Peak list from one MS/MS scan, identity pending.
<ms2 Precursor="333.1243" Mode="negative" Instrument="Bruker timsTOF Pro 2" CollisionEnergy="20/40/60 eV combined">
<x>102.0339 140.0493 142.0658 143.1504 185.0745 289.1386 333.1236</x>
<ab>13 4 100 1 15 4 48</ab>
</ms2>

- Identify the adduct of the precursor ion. [M-H]-
- Anyone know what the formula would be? C20H18N2O3
- Substructures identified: carboxylic acid; lactam; nitrile; benzene ring
- Please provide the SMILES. c1ccccc1CCN1C(=O)CC(C(=O)O)C1c1ccc(C#N)cc1
- What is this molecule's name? 2-(4-cyanophenyl)-5-oxo-1-(2-phenylethyl)pyrrolidine-3-carboxylic acid
